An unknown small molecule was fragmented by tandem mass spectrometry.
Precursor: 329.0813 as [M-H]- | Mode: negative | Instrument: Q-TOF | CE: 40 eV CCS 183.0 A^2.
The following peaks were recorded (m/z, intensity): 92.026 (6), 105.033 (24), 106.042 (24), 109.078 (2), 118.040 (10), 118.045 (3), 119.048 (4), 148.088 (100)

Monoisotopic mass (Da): 330.0884
Elemental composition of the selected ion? C16H14ClN4O2-
MS2 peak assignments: 118.040 C6H4N3-, 106.042 C5H4N3-, 92.026 C4H2N3-
Fragment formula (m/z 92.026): C4H2N3-
Which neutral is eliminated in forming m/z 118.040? C10H10ClNO2
Proposed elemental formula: C16H15ClN4O2
Unsaturation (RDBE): 11
Substructures: amide, benzene ring, pyrazole, aryl chloride
Elucidated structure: N(C(=O)c1cc(-c2cccc(Cl)c2)no1)c1ccnn1CCC
